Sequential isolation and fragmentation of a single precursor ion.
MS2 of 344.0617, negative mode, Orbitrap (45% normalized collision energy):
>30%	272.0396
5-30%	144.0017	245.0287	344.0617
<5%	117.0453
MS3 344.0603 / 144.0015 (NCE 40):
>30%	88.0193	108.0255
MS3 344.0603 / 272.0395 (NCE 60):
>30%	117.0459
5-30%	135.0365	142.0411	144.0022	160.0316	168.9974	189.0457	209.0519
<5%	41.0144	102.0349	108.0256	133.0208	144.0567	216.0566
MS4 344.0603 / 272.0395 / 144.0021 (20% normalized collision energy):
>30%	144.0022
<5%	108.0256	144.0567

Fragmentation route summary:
C17H12ClFN3O2-, minus C11H8N2O2 gives C6H4ClFN-
C17H12ClFN3O2-, minus C3H4O2 gives C14H8ClFN3-, minus C8H4N2 gives C6H4ClFN-
Which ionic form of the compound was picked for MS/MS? [M-H]-
Formula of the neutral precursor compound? C17H13ClFN3O2
Putative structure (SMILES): CCOC(=O)c1nc(Nc2ccc(F)c(Cl)c2)c2ccccc2n1
